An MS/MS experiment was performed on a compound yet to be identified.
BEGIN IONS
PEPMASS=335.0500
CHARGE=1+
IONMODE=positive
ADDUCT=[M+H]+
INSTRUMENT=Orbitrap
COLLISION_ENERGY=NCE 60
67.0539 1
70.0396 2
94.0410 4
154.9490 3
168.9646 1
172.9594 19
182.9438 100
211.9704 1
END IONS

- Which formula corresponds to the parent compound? C14H15BrN4O
- Best-matching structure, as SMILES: O=C(c1cccc(Br)c1)N1CCC(n2ccnn2)CC1
